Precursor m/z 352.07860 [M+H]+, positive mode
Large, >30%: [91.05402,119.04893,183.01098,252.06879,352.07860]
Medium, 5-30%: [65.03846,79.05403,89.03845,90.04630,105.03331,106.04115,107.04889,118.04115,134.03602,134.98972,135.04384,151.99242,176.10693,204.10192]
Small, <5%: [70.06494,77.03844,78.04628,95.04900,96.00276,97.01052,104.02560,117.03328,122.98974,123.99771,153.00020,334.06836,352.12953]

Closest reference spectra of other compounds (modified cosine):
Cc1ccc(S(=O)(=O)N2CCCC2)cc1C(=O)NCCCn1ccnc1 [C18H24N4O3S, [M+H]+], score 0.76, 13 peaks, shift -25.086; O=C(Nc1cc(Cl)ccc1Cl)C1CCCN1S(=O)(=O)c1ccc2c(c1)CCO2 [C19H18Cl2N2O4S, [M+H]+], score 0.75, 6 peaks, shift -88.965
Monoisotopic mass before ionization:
351.0711
Which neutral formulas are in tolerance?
C15H17N3O3S2 (+0.5 ppm), C8H23ClN5O2PS2 (-1.7 ppm), C12H21ClF3NOS2 (+2.3 ppm), C14H12F2N5O2P (+4.7 ppm), C11H16F2N5O2PS (-4.9 ppm); 57 CHNOPSFCl formulas within 5 ppm
What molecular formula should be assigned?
C15H17N3O3S2
Best-matching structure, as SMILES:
Cc1ccc(C(=O)Nc2nccs2)cc1S(=O)(=O)N1CCCC1
MS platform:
Orbitrap ID-X, MSn scans merged into one pseudo-MS2
Energy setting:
stepped or merged NCE 20/30/40/60
